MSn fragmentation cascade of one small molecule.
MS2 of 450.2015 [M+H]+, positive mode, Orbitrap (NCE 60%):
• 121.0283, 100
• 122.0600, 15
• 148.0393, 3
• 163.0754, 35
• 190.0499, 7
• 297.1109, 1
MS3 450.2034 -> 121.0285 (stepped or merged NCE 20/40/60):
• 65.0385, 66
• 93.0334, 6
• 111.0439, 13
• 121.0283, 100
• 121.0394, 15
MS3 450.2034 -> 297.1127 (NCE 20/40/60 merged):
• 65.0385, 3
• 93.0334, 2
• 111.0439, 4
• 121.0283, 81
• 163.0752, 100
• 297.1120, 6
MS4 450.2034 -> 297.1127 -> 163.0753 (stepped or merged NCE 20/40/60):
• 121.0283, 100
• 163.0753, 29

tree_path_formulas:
C25H28N3O5+ -(C18H23N3O3)-> C7H5O2+
C25H28N3O5+ -(C7H11N3O)-> C18H17O4+ -(C8H6O2)-> C10H11O2+
1. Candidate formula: C25H27N3O5
2. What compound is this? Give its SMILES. c1(C2C(=C(O)c3ccc(OCCC)cc3)C(=O)C(=O)N2CCCn2ccnc2)ccc(C)o1
